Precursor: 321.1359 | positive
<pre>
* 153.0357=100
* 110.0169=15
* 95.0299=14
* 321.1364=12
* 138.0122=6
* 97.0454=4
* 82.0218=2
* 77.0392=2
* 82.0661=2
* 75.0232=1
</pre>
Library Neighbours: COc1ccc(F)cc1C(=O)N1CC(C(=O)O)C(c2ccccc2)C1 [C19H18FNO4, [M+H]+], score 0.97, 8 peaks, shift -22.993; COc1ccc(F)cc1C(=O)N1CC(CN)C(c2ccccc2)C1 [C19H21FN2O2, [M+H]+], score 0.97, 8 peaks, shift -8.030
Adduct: [M+H]+
Formula: C15H17FN4O3
Precursor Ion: C15H18FN4O3+
Fragments: 153.0357 C8H6FO2+, 97.0454 C6H6F+, 95.0299 C6H4F+
Smiles: COc1ccc(F)cc1C(=O)N1CCC(O)(Cn2ccnn2)C1
Instrument: Bruker timsTOF Pro 2
Collision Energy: stepped 20/40/60 eV
Ccs: 167.1
